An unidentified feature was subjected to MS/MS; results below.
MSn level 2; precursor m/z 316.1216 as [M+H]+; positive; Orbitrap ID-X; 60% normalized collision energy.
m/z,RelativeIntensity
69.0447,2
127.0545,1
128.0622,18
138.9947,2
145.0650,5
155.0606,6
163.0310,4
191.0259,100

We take [M+H]+, so the intact neutral weighs 316.1216 - 1.0073 = 315.1143 Da.
Within 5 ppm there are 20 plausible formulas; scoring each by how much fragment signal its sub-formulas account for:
C17H18ClN3O +1.5 ppm, 100%
C16H18N3O2P +2.1 ppm, 100%
C15H14FN5O2 +3.7 ppm, 99%
No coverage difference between C17H18ClN3O and C16H18N3O2P was observed; formula = C17H18ClN3O (+1.5 ppm, RDBE 10).
Reading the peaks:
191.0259 C11H8ClO+, loss of C6H11N3
163.0310 C10H8Cl+, loss of C7H11N3O
145.0650 C10H9O+, loss of C7H10ClN3
128.0622 C10H8+, loss of C7H11ClN3O
Fragment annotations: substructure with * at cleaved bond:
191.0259 *Cc1ccc(-c2cccc(Cl)c2)o1
145.0650 *c1cccc(-c2ccc(*)o2)c1
Solution: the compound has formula C17H18ClN3O and SMILES Clc1cccc(-c2ccc(CNCCCn3ccnc3)o2)c1.
